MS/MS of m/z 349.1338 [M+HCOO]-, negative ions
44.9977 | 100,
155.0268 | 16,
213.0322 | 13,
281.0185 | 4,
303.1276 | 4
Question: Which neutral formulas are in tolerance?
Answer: C15H20N4OS (-0.6 ppm), C9H23Cl2FN6 (+3.5 ppm), C12H21FN4O2S (-4.4 ppm), C8H17FN10S (+4.5 ppm); 16 CHNOPSFCl formulas within 5 ppm
Question: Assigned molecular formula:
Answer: C15H20N4OS
Question: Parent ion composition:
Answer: C16H21N4O3S-
Question: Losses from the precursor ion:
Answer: CH2O2 (formic acid from the adduct) to 303.1276
Question: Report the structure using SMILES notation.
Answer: O=C(NCc1cccs1)N1CCC(Cn2ccnc2)CC1
Question: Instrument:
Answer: Orbitrap ID-X, MSn scans merged into one pseudo-MS2
Question: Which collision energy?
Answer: merged NCE 15/20/40/60
